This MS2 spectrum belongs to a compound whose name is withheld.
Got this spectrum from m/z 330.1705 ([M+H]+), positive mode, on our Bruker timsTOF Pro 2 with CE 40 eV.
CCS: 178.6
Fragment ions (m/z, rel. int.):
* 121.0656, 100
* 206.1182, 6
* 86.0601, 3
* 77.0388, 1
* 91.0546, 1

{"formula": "C19H23NO4", "rdbe": "9", "groups": "amide, methoxy, benzene ring, morpholine, furan", "name": "3-(4-methoxyphenyl)-1-[3-(5-methylfuran-2-yl)morpholin-4-yl]propan-1-one", "smiles": "COc1ccc(CCC(=O)N2CCOCC2c2ccc(C)o2)cc1"}
